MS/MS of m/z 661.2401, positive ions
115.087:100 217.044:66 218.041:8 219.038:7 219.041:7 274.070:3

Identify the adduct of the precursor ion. [2M+H]+. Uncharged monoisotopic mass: 330.1150. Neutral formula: C16H18N4O2S. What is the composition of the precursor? C32H37N8O4S2+. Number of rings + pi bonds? 10. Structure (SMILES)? O=C(CNC(=O)Nc1nc(Cc2ccccc2)cs1)NC1CC1. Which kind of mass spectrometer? Bruker timsTOF Pro 2. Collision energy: 40 eV. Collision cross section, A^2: 255.8.
